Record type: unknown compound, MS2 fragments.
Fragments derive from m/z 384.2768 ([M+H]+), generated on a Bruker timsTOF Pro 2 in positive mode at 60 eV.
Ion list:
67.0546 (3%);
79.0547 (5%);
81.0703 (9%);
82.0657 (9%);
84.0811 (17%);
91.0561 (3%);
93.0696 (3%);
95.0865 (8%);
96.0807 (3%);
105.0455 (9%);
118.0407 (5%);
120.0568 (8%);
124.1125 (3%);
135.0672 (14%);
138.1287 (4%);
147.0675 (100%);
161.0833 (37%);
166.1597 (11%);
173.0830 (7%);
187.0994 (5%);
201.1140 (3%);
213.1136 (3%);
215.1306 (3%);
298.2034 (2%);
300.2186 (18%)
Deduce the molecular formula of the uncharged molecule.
C22H33N5O
Structure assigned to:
6-methyl-2-{4-[1-(2-methylbutanoyl)piperidin-4-yl]azepan-1-yl}pyrimidine-4-carbonitrile
Can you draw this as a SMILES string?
CCC(C)C(=O)N1CCC(C2CCCN(c3nc(C)cc(C#N)n3)CC2)CC1
